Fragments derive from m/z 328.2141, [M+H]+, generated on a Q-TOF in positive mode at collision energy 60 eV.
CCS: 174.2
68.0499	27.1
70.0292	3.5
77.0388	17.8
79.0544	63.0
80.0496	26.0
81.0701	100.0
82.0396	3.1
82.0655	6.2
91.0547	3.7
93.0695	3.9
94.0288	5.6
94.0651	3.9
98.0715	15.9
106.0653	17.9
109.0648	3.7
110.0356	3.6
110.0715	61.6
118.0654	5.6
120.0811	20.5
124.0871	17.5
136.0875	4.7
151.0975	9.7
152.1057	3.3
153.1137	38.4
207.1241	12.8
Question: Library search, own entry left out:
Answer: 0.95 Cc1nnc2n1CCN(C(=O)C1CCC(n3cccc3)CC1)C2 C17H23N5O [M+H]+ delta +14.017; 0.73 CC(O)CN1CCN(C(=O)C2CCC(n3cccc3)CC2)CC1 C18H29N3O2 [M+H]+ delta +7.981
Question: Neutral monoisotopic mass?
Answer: 327.2059
Question: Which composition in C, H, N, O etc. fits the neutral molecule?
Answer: C18H25N5O
Question: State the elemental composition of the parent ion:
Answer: C18H26N5O+
Question: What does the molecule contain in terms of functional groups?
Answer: amide
Question: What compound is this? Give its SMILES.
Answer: CCc1nnc2n1CCN(C(=O)C1CCC(n3cccc3)CC1)C2
